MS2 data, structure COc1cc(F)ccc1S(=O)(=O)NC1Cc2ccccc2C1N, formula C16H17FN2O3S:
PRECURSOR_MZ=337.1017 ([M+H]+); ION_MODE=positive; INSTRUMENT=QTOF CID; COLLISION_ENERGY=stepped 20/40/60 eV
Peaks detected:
102.056 9
109.057 5
127.134 9
131.073 43 C9H9N+
141.072 8
146.060 100
210.118 3
320.077 21 C16H15FNO3S+
CCS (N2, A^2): 260.1
